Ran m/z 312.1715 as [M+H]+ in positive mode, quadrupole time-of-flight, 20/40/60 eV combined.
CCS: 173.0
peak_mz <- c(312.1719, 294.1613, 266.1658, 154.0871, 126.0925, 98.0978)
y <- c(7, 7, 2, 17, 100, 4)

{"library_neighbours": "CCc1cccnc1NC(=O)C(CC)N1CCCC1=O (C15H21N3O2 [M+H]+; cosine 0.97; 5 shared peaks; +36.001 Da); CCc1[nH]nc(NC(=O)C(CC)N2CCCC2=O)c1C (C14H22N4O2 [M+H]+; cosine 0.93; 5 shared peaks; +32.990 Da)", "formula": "C18H21N3O2", "precursor_ion": "C18H22N3O2+", "rdbe": "10", "smiles": "CCC(C(=O)Nc1cc(C)cc2cccnc12)N1CCCC1=O", "name": "N-(6-methylquinolin-8-yl)-2-(2-oxopyrrolidin-1-yl)butanamide"}
